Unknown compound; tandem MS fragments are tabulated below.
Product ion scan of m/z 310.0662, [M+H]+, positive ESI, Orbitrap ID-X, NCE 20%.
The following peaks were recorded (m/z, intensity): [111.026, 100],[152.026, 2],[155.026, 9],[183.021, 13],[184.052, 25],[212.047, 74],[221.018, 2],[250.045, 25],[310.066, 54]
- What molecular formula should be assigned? C15H16ClNO2S
- Write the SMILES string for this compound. COC(=O)C(NCCc1cccs1)c1ccccc1Cl
